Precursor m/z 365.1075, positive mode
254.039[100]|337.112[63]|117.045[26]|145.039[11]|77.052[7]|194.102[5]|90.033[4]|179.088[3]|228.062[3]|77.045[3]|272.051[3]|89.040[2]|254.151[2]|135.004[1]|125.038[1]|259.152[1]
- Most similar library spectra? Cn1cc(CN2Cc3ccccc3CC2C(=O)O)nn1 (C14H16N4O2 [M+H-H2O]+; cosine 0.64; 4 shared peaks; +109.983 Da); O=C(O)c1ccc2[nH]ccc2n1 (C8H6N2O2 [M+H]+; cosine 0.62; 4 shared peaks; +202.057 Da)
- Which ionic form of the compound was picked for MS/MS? [M+H-NH3]+
- Formula: C19H19N5O2S
- What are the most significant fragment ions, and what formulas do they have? 337.112 C18H17N4OS+, 254.039 C13H8N3OS+, 90.033 C6H4N+
- Can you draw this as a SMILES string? NC(=O)C1CCCCN1C(=O)c1nc(-c2cccs2)n(-c2ccccc2)n1
- MS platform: Bruker timsTOF Pro 2
- CE: stepped 20/40/60 eV
- CCS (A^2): 192.1
